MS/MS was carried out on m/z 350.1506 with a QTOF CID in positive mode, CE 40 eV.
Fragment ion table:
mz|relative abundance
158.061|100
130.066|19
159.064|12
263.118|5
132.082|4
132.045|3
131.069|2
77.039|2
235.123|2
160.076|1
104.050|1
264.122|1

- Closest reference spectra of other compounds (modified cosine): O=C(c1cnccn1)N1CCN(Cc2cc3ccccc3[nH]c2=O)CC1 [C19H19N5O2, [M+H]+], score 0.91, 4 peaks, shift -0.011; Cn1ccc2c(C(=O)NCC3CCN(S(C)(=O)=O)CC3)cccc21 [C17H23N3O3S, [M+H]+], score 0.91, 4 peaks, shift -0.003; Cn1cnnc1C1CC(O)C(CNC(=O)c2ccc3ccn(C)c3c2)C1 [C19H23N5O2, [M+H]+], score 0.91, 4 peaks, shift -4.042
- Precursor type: [M+H]+
- Best-fit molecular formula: C20H19N3O3
- Which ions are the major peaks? 263.118 C17H15N2O+; 158.061 C10H8NO+; 130.066 C9H8N+
- Record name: 1-methyl-N-{4-[(2-oxo-1,3-oxazolidin-3-yl)methyl]phenyl}-1H-indole-4-carboxamide
- Resolved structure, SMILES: N(C(=O)c1cccc2c1ccn2C)c1ccc(CN2CCOC2=O)cc1
